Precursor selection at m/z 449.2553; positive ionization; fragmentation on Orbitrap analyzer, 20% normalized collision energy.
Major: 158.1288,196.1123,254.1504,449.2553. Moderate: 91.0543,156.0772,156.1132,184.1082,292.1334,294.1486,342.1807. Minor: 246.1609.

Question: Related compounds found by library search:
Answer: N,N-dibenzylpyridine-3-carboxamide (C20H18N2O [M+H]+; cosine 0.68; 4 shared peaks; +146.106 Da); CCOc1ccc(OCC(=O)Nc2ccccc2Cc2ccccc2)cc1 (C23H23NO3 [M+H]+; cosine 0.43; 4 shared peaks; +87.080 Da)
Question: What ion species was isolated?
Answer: [M+H]+
Question: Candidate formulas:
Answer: C21H35F3N4OS (-0.8 ppm), C21H41ClF3O2P (-1.0 ppm), C26H32N4O3 (+1.3 ppm), C23H36ClF3N2O (+2.7 ppm), C17H39Cl2FN6O2 (-3.4 ppm); 58 CHNOPSFCl formulas within 5 ppm
Question: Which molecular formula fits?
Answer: C26H32N4O3
Question: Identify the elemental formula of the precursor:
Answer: C26H33N4O3+
Question: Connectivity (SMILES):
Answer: c1cccc(CN2C(=O)CCC(C(=O)N3CCCN(CC(N)=O)CC3)C2c2ccccc2)c1
